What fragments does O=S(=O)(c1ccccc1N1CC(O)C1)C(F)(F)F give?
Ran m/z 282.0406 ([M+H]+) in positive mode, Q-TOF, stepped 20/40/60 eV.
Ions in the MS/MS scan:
77.0389:10 / 78.0467:14 / 93.0575:4 / 104.0500:100 / 105.0574:52 / 130.0657:12 / 238.0151:97 / 240.0119:6 / 282.0412:62
CCS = 149.0
